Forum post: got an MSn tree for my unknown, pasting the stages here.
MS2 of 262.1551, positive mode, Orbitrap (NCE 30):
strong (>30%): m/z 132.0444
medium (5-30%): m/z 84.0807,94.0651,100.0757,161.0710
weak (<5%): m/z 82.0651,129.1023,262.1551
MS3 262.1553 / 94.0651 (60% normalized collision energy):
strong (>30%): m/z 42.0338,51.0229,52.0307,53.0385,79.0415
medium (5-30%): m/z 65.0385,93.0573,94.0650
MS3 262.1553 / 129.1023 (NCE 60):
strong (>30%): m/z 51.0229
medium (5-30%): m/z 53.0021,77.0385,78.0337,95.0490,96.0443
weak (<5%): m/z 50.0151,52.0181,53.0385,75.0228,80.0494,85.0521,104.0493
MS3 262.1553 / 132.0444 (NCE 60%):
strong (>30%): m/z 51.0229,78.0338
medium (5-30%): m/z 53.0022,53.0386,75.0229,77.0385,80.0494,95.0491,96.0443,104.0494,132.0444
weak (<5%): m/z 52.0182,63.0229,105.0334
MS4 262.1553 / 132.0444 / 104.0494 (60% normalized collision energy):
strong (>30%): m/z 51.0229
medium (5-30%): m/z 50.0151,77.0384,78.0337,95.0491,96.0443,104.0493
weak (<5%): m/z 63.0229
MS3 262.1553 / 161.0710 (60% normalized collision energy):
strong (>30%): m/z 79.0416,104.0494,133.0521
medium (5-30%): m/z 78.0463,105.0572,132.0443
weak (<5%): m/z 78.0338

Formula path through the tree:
C14H20N3O2+, minus C8H12N2O2 gives C6H8N+
C14H20N3O2+, minus C8H7NO gives C6H13N2O+
C14H20N3O2+, minus C6H14N2O gives C8H6NO+, minus CO gives C7H6N+
C14H20N3O2+, minus C5H11NO gives C9H9N2O+
What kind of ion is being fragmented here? [M+H]+
State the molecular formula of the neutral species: C14H19N3O2
What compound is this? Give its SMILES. CN1CCC(O)(CNCc2cc3cnccc3o2)C1
